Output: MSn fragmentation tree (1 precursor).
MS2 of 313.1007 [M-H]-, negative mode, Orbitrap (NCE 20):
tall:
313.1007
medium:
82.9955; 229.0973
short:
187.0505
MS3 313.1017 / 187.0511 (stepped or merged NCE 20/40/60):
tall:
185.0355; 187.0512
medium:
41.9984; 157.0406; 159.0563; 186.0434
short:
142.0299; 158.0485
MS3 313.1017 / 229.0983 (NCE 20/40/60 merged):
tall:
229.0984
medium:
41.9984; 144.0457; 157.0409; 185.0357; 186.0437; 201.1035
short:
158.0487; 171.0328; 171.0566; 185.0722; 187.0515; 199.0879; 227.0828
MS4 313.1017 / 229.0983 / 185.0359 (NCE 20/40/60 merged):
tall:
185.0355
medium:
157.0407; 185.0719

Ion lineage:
C17H17N2O2S-, minus C7H10S gives C10H7N2O2-
C17H17N2O2S-, minus C4H4S gives C13H13N2O2-, minus C3H8 gives C10H5N2O2-
Identify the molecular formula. C17H18N2O2S
Enter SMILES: CCCN1C(=O)CCc2cc(NC(=O)c3cccs3)ccc21
